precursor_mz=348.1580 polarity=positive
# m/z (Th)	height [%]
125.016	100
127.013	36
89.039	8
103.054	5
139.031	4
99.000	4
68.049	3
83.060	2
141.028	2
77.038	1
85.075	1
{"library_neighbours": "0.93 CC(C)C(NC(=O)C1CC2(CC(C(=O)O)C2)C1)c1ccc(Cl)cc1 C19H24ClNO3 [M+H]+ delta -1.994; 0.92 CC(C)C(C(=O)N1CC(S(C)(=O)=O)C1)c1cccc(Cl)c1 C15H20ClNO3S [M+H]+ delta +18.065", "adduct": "[M+H]+", "neutral_mass": "347.1513", "formula": "C17H22ClN5O", "fragments": "125.016 C7H6Cl+, 89.039 C7H5+", "name": "1-[(3R,4S)-3-amino-4-(1H-1,2,3-triazol-1-yl)pyrrolidin-1-yl]-3-(3-chlorophenyl)-2,2-dimethylpropan-1-one", "smiles": "CC(C)(Cc1cccc(Cl)c1)C(=O)N1CC(N)C(n2ccnn2)C1", "instrument": "Bruker timsTOF Pro 2", "collision_energy": "60 eV", "ccs": "175.3"}
